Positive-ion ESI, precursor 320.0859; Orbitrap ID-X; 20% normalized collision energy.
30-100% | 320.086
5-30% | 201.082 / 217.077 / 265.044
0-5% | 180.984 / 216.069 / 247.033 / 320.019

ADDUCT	[M+H]+
PRECURSOR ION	C15H15FN3O2S+
FORMULA	C15H14FN3O2S
GROUPS	aniline nitrogen; sulfonamide; benzene ring; pyridine; aryl fluoride
NAME	3-ETHYL-4-(4-FLUORO-3-METHYLPHENYL)-4H-PYRIDO[2,3-E][1,2,4]THIADIAZINE 1,1-DIOXIDE
SMILES	CCC1=NS(=O)(=O)c2cccnc2N1c1ccc(F)c(C)c1
